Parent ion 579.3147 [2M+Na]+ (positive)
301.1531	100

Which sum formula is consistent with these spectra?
C15H22N2O3
Instrument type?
Bruker timsTOF Pro 2
CE:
20 eV
Collision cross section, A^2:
246.8
